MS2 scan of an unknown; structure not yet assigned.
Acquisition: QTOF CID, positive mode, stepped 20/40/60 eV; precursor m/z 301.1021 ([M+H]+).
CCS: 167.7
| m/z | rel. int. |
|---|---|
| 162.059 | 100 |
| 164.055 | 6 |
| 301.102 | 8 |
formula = C13H17FN2O3S
groups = amide; sulfone; tertiary amine; benzene ring; aryl fluoride
name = 2-[(1,1-dioxo-1lambda6-thiolan-3-yl)(methyl)amino]-N-(3-fluorophenyl)acetamide
smiles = CN(CC(=O)Nc1cccc(F)c1)C1CCS(=O)(=O)C1
